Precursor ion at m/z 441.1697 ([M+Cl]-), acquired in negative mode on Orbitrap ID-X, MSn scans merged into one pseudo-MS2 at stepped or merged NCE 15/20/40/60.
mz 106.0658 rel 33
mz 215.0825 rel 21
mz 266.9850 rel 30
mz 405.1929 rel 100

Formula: C23H26N4O3
Neutral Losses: ClH (hydrogen chloride) to 405.1929
Rdbe: 13
Smiles: O=C(Nc1ccc(C(=O)N2CCCC2)cc1)C(=O)N1CCN(c2ccccc2)CC1
